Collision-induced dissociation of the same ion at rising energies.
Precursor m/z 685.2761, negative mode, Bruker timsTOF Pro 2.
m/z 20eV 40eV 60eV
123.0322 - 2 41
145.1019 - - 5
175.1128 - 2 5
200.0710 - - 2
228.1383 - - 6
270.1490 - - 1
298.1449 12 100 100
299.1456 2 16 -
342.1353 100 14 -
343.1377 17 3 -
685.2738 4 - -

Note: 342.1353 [C19H20NO5-] is the top peak at low CE, replaced by 298.1449 [C18H20NO3-] once the energy is high.
{"adduct": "[2M-H]-", "formula": "C19H21NO5", "smiles": "Cc1ccccc1C1(CNC(=O)c2ccc(C(=O)O)o2)CCOCC1"}
